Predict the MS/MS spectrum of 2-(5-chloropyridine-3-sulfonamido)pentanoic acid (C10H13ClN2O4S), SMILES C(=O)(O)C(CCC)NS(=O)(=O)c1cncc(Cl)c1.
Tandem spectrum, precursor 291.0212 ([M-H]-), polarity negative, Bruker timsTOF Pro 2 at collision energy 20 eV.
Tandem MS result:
175.958 999
190.969 902
291.022 626
111.996 147
Collision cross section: 157.4
